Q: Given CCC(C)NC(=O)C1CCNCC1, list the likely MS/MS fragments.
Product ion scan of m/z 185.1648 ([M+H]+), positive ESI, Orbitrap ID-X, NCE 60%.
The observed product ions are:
**LARGE [above 30% of base peak]** 55.054 / 56.049 / 84.080 / 94.065
**MEDIUM [5-30%]** 42.034 / 67.054 / 68.049 / 112.075
